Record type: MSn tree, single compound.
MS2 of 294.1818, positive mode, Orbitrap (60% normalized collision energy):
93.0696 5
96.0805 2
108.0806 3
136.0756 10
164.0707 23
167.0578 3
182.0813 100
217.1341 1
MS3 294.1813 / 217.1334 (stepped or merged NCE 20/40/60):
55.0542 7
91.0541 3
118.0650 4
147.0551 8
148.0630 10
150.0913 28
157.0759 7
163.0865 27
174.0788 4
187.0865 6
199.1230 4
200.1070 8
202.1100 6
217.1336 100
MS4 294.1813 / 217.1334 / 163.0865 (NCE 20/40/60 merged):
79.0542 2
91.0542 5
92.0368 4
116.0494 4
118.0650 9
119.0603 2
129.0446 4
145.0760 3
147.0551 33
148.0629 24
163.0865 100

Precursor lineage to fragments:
C15H24N3O3+, minus C2H7NO2 gives C13H17N2O+, minus C4H6 gives C9H11N2O+
1. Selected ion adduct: [M+H]+
2. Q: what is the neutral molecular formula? C15H23N3O3
3. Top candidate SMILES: CNC(=O)C(NC(=O)c1ccc(C(C)C)[nH]c1=O)C(C)C
